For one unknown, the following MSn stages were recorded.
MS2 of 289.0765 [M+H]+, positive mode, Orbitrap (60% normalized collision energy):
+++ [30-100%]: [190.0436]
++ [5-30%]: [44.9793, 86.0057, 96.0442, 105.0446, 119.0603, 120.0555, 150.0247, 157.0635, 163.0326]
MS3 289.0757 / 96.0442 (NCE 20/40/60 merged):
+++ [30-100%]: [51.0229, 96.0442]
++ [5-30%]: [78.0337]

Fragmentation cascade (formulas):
C13H13N4O2S+, minus C8H7N3OS gives C5H6NO+
{"formula": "C13H12N4O2S", "smiles": "O=C1CCC(=O)N1Cc1csc(Nc2ccccn2)n1"}
